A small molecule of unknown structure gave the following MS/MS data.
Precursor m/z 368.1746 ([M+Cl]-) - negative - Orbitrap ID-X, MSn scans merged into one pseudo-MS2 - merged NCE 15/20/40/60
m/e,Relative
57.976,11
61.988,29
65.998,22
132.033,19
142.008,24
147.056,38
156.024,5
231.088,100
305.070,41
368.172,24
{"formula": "C18H27N3O3", "smiles": "Cc1cc(OCC2CCCN(C(=O)NC3CCOCC3)C2)ccn1"}
